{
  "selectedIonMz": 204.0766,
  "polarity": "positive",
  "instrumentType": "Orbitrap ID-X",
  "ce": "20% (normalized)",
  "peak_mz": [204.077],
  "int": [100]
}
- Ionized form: [M+H]+
- Calculate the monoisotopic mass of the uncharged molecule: 203.0695
- From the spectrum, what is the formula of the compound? C10H9N3O2
